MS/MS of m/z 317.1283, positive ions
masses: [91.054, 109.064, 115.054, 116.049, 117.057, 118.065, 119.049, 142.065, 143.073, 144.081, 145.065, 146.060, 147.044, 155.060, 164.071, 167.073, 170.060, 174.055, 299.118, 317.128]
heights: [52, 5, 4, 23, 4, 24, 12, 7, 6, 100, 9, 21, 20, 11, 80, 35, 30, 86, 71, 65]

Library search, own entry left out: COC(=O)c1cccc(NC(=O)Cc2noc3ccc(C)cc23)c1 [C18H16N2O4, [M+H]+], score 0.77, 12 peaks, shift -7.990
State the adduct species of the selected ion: [M+H]+
Suggest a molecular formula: C20H16N2O2
How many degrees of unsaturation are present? 14
Name: 2-(5-methyl-1,2-benzisoxazol-3-yl)-N-(2-naphthyl)acetamide
Write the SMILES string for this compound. Cc1ccc2onc(CC(=O)Nc3ccc4ccccc4c3)c2c1
Which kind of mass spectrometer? Orbitrap ID-X
CE: merged NCE 20/30/60
